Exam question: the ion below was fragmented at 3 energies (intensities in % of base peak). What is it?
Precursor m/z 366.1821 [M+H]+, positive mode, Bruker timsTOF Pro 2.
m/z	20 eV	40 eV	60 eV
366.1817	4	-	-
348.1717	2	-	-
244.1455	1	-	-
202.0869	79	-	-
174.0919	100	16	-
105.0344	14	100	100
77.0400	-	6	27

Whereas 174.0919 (C11H12NO+) is the most intense fragment under gentle conditions, 105.0344 (C7H5O+) prevails under harsh ones.
1. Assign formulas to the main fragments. 202.0869 C12H12NO2+, 174.0919 C11H12NO+, 105.0344 C7H5O+, 77.0400 C6H5+
2. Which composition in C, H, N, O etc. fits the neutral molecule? C21H23N3O3
3. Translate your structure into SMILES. C(=O)(c1ccccc1)N1CCCC1C(=O)NCCNC(=O)c1ccccc1
4. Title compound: N-{2-[(1-benzoylpyrrolidin-2-yl)formamido]ethyl}benzamide
